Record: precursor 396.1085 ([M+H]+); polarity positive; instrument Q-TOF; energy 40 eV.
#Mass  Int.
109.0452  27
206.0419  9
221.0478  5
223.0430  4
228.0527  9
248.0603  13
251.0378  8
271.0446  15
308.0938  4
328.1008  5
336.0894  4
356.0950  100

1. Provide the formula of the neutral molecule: C17H13F4N5O2
2. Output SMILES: COc1ccc(-n2ncc(C(=O)Nc3cc(C)cc(F)c3)c2C(F)(F)F)nn1
